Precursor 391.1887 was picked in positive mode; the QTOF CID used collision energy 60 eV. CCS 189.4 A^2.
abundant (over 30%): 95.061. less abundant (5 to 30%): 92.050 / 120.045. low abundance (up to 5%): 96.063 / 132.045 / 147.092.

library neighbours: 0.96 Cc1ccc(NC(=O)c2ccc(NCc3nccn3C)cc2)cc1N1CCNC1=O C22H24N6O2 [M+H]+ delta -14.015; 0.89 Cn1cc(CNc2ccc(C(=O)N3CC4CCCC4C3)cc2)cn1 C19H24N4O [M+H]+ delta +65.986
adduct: [M+H]+
formula: C21H22N6O2
precursor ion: C21H23N6O2+
groups: amide, aniline nitrogen, urea, benzene ring, imidazole
smiles: Cn1ccnc1CNc1ccc(C(=O)Nc2ccc3c(c2)N(C(N)=O)CC3)cc1
